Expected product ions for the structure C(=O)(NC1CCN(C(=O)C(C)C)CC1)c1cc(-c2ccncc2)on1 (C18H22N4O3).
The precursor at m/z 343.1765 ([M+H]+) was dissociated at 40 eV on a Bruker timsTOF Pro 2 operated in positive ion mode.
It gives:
High (30-100%): [147.0557]
Mid (5-30%): [119.0609, 79.0417]
Low (0-5%): [120.0445, 84.0809]
Ion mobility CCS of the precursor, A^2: 205.1
